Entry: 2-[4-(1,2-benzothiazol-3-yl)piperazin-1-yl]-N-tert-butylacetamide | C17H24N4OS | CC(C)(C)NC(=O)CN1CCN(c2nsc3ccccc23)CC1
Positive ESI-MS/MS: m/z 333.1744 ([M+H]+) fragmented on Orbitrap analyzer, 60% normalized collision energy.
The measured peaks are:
pk 56.0492 4
pk 57.0696 5
pk 70.0647 12
pk 80.0491 4
pk 82.0647 37
pk 83.0600 6
pk 97.0757 5
pk 98.0834 31
pk 136.0212 4
pk 151.0320 19
pk 175.0322 6
pk 177.0478 100
pk 189.0478 8
pk 201.0478 3
pk 202.0430 3
pk 203.0635 19
pk 215.0637 4
pk 217.0667 10
pk 232.0902 36
